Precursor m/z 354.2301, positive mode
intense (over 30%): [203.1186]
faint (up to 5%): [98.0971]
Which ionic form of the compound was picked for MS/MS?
[M+H]+
Which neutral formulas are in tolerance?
C18H32N3O2P (-1.1 ppm), C20H27N5O (+3.6 ppm), C15H33FN3O3P (-4.3 ppm), C18H37Cl2NO (-6.8 ppm), C17H33F2NO2S (+8.0 ppm); 22 CHNOPSFCl formulas within 10 ppm
So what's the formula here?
C20H27N5O
So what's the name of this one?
1-{5-[3-(1H-pyrazol-5-yl)piperidine-1-carbonyl]pyridin-2-yl}azepane
Proposed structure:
O=C(c1ccc(N2CCCCCC2)nc1)N1CCCC(c2ccn[nH]2)C1
MS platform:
Bruker timsTOF Pro 2
Collision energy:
40 eV
